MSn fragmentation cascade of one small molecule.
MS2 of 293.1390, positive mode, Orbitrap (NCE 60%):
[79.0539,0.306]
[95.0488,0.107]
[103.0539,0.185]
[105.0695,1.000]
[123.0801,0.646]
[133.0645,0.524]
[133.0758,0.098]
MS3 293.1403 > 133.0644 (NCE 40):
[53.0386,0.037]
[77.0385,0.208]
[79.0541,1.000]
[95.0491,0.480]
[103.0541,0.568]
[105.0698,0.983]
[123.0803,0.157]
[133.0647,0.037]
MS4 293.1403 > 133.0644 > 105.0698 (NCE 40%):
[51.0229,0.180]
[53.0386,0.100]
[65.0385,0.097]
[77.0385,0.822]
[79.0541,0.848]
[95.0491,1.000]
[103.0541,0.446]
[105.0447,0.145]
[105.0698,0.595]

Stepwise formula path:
C17H17N4O+ -(C8H8N4)-> C9H9O+ -(CO)-> C8H9+
Which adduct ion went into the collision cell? [M+H]+
Identify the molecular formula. C17H16N4O
Annotated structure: Cc1cc(C)cc(C(=O)Nc2ccccc2-c2ncn[nH]2)c1
